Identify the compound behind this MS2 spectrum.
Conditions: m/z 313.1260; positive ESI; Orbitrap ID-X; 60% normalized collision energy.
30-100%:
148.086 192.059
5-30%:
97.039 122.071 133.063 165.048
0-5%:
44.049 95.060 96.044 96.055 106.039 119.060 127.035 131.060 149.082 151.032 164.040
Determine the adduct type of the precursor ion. [M+H]+. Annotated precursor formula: C14H16F3N4O+. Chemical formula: C14H15F3N4O. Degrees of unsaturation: 8. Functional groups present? tertiary amine, pyridine, imidazole, trifluoromethyl. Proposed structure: Cn1cncc1CN1CC(Oc2ccnc(C(F)(F)F)c2)C1.
